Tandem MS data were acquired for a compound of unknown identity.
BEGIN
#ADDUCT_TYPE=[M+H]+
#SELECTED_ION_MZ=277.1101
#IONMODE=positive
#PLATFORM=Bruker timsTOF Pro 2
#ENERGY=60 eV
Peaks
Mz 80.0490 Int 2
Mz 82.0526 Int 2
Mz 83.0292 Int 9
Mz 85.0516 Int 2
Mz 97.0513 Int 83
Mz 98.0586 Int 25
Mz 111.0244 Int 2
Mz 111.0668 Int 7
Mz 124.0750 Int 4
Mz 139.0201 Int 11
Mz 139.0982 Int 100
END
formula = C13H13FN4O2
smiles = O=C(Nc1nnc2n1CCCC2)c1c(O)cccc1F
